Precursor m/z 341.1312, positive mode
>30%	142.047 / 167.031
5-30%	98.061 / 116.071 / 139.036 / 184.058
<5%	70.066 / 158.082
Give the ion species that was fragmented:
[M+H]+
Composition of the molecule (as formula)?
C16H18F2N2O4
Which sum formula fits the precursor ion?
C16H19F2N2O4+
Major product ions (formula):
184.058 C9H8F2NO+; 167.031 C9H5F2O+; 142.047 C7H6F2N+; 139.036 C8H5F2+; 98.061 C5H8NO+
In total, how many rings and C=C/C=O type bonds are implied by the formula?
8
Structure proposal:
CC(=O)NC(CC(=O)N1CCC(C(=O)O)C1)c1c(F)cccc1F
MS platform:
Bruker timsTOF Pro 2
Collision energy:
40 eV
CCS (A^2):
177.1
